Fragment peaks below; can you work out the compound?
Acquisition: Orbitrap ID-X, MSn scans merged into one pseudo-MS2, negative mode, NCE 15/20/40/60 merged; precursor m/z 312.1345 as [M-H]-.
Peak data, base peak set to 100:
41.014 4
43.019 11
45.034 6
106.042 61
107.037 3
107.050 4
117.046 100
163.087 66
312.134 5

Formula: C17H19N3O3
Smiles: CCOc1ccccc1C=NNC(=O)Nc1ccc(OC)cc1
